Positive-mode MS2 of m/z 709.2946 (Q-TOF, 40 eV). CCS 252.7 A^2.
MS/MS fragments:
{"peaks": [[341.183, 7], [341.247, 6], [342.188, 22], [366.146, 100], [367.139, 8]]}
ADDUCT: [2M+Na]+
FORMULA: C18H21N3O4
